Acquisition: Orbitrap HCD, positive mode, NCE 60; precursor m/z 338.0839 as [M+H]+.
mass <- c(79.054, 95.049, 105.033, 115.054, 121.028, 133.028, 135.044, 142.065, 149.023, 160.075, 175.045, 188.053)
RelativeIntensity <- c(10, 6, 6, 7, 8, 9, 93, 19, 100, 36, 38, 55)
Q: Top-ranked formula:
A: C19H15NO3S
Q: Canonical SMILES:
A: Cc1cc(SCC(=O)c2ccc3c(c2)OCO3)nc2ccccc12
